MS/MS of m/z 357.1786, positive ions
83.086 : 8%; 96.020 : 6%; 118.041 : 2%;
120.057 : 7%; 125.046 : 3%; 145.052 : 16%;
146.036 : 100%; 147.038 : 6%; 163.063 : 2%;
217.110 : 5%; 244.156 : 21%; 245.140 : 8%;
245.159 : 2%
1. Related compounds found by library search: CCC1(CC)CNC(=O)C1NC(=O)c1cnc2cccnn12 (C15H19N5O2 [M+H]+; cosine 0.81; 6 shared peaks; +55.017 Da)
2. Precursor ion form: [M+H]+
3. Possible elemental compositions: C16H20N8O2 (+1.1 ppm), C21H25FN2S (-2.6 ppm), C15H27F3N2O2S (-9.0 ppm); 57 CHNOPSFCl formulas within 10 ppm
4. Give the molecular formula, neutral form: C16H20N8O2
5. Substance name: N-[(3R)-4-methyl-1-[(1H-1,2,3-triazol-4-yl)formamido]pentan-3-yl]imidazo[1,2-b]pyridazine-3-carboxamide
6. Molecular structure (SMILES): CC(C)C(CCNC(=O)c1c[nH]nn1)NC(=O)c1cnc2cccnn12
7. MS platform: Bruker timsTOF Pro 2
8. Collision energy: 40 eV
9. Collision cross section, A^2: 187.0
